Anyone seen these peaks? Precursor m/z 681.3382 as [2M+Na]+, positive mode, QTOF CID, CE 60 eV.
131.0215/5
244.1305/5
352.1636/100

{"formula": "C18H23N3O3", "rdbe": "9", "name": "N-(2-cyclohexylcyclopropyl)-3-[3-(furan-3-yl)-1,2,4-oxadiazol-5-yl]propanamide", "smiles": "c1occc1-c1noc(CCC(=O)NC2CC2C2CCCCC2)n1"}
